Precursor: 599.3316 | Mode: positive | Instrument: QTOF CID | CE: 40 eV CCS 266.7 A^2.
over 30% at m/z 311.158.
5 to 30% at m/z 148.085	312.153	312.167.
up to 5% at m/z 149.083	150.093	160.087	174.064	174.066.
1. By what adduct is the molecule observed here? [2M+Na]+
2. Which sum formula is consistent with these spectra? C14H20N6O
3. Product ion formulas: 311.158 C14H20N6NaO+, 174.064 C7H9N3NaO+, 148.085 C6H11N3Na+
4. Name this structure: 1-[3-(2-methylcyclopropyl)-1H-pyrazol-5-yl]-3-[1-(propan-2-yl)-1H-pyrazol-3-yl]urea
5. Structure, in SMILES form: CC1CC1c1cc(NC(=O)Nc2ccn(C(C)C)n2)[nH]n1
